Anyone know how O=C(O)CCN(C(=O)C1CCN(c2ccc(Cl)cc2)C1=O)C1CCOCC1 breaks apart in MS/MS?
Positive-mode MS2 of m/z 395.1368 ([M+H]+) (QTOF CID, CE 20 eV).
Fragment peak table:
major, above 30% of base peak	377.127 [C19H22ClN2O4+] 311.080 [C14H16ClN2O4+] 293.069 [C14H14ClN2O3+] 221.049 [C11H10ClN2O+]
moderate, 5-30%	395.137 [C19H24ClN2O5+] 305.106 [C16H18ClN2O2+] 251.059 222.033 [C11H9ClNO2+]
Ion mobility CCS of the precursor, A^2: 195.4
